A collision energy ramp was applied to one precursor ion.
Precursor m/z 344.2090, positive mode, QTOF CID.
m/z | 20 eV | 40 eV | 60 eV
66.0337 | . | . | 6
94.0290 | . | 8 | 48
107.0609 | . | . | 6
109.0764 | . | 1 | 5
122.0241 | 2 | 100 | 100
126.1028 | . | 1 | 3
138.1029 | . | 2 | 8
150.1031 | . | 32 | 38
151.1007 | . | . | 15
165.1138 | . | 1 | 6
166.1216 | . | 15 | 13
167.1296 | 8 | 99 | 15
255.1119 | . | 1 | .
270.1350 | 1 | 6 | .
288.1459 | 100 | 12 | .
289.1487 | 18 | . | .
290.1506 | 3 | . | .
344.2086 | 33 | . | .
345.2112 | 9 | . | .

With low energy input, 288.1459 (C14H18N5O2+) is the prominent product ion; with high energy input, 122.0241 (C6H4NO2+) is.
What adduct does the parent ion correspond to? [M+H]+. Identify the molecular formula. C18H25N5O2. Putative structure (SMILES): Cc1cc(CNC(=O)c2ccc(OC(C)(C)C)nc2)nc(N(C)C)n1. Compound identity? 6-(tert-butoxy)-N-{[2-(dimethylamino)-6-methylpyrimidin-4-yl]methyl}pyridine-3-carboxamide.
